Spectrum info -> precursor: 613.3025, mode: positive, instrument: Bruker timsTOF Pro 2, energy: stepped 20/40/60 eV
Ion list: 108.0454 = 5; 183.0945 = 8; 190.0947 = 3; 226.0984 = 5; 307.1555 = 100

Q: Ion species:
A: [2M+H]+
Q: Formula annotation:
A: C18H18N4O
Q: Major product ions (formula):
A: 307.1555 C18H19N4O+; 226.0984 C13H12N3O+; 108.0454 C6H6NO+
Q: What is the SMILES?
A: Cn1cccc1C(=O)N1CCc2c(cnn2-c2ccccc2)C1
Q: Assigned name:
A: 1-methyl-2-{1-phenyl-1H,4H,5H,6H,7H-pyrazolo[4,3-c]pyridine-5-carbonyl}-1H-pyrrole
